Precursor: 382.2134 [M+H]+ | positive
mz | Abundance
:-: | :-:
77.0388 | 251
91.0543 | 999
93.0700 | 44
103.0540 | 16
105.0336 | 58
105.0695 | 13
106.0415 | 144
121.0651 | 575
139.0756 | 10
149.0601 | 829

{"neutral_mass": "381.2052", "formula": "C22H27N3O3", "precursor_ion": "C22H28N3O3+", "fragments": "149.0601 C9H9O2+, 121.0651 C8H9O+, 106.0415 C5H4N3+, 105.0336 C7H5O+, 93.0700 C7H9+, 91.0543 C7H7+, 77.0388 C6H5+", "diagnostic_ions": "105.0336 = benzoyl, 91.0543 = benzyl/tropylium, 77.0388 = phenyl", "groups": "amide, methoxy, urea, benzene ring, piperazine", "name": "4-(3-methoxy-4-methylbenzoyl)-N-(2-phenylethyl)piperazine-1-carboxamide", "smiles": "COc1cc(C(=O)N2CCN(C(=O)NCCc3ccccc3)CC2)ccc1C", "instrument": "Bruker timsTOF Pro 2", "collision_energy": "60 eV", "ccs": "187.0"}
